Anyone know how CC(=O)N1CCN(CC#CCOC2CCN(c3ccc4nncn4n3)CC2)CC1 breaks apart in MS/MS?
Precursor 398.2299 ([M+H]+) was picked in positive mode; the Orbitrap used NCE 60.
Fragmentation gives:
strong (>30%): 148.0618 [C6H6N5+] 218.1038 [C10H12N5O+] 202.1088 [C10H12N5+] 272.1508 [C14H18N5O+]
medium (5-30%): 174.0775 [C8H8N5+] 356.2191 [C18H26N7O+] 121.0508 [C5H5N4+] 99.0916 [C5H11N2+] 82.0651 [C5H8N+] 123.0665 56.0495 [C3H6N+] 94.0650 [C6H8N+]
